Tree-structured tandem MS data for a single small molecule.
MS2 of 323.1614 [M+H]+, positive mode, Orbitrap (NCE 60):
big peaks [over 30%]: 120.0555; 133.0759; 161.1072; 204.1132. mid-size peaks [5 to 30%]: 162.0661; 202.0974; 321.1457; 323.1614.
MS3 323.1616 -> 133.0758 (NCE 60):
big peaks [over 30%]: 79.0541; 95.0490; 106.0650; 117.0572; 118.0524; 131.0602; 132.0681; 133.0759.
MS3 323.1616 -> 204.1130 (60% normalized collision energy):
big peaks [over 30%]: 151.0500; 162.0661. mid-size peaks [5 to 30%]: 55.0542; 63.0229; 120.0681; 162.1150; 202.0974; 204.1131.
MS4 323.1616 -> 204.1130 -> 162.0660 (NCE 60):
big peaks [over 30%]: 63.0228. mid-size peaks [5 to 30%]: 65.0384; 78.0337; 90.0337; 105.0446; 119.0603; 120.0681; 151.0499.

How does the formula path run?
C17H19N6O+ -(C9H10N4O)-> C8H9N2+
C17H19N6O+ -(C6H5N3)-> C11H14N3O+ -(C3H6)-> C8H8N3O+
{"formula": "C17H18N6O", "smiles": "O=C(NCc1ccnc(N2CCCC2)c1)c1ccc2nccn2n1"}
